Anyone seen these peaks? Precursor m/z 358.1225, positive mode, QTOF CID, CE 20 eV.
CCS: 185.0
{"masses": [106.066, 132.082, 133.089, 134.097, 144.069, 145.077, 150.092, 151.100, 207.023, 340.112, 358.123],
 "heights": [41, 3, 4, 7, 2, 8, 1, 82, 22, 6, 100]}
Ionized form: [M+H]+
What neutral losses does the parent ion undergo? H2O (water) to 340.112
Top-ranked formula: C18H19N3O3S
Identify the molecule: N-(2-hydroxypropyl)-N,1-diphenyl-1H-pyrazole-4-sulfonamide
Write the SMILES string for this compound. CC(O)CN(c1ccccc1)S(=O)(=O)c1cnn(-c2ccccc2)c1
